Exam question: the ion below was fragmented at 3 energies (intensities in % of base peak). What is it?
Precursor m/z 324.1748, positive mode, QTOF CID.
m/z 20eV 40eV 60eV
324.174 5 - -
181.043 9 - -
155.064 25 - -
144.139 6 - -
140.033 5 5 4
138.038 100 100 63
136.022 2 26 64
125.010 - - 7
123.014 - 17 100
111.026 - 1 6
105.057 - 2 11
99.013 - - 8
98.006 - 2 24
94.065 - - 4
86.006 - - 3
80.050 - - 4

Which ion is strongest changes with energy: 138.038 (C7H8NS+) at the low end, 123.014 (C6H5NS+) at the high end.
Adduct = [M+H]+
Fragments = 155.064 C7H11N2S+, 138.038 C7H8NS+, 136.022 C7H6NS+, 123.014 C6H5NS+, 105.057 C7H7N+, 98.006 C4H4NS+
Formula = C16H25N3O2S
Smiles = CC(C)C1OCCC1CNC(=O)NC(c1nccs1)C1CC1
